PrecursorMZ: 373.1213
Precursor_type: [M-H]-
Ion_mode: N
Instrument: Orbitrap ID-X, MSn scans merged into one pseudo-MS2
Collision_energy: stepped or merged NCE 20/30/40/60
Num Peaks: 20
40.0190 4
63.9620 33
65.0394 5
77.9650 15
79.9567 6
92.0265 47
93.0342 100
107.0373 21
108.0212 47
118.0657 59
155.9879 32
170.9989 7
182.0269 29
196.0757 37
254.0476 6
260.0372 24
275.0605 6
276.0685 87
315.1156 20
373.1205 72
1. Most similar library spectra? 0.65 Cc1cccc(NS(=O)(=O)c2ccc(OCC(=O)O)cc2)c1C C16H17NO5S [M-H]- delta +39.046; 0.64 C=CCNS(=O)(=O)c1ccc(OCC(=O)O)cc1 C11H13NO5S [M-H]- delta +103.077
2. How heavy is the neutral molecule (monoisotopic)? 374.1300
3. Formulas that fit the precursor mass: C22H24ClFS (+3.9 ppm), C19H22N2O4S (-3.9 ppm), C13H21F3N2O7 (-4.0 ppm); 55 CHNOPSFCl formulas within 5 ppm
4. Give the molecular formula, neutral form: C19H22N2O4S
5. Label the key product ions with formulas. 276.0685 C14H14NO3S-, 118.0657 C8H8N-, 93.0342 C6H5O-, 92.0265 C6H4O-, 63.9620 O2S-
6. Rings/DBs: 10
7. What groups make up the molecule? amide, sulfonamide, benzene ring
8. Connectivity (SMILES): O=S(=O)(NC(C)c1ccccc1)c1ccc(OCC(=O)NC2CC2)cc1
